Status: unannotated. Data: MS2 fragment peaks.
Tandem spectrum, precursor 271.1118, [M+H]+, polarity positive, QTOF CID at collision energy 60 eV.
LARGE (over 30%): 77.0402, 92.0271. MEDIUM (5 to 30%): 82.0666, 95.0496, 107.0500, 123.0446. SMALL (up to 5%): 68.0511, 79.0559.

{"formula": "C12H18N2O3S", "smiles": "c1(S(=O)(=O)N2CCC(CN)C2)ccc(OC)cc1"}
